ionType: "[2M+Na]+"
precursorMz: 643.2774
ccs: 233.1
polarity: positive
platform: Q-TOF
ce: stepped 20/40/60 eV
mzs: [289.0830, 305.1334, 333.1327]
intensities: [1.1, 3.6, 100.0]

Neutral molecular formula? C17H18N4O2
Key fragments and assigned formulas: 333.1327 C17H18N4NaO2+
